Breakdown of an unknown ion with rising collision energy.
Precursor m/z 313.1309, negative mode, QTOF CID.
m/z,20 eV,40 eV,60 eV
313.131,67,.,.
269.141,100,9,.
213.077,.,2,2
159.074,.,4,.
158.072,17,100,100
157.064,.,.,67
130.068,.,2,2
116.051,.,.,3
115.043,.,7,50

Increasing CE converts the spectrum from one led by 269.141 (C15H17N4O-) to one led by 158.072 (C9H8N3-).
By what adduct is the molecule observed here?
[M-H]-
Which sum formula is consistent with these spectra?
C16H18N4O3
Structural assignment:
Cc1nnc(-c2ccc(C(=O)N3CCCC(C(=O)O)C3)cc2)[nH]1
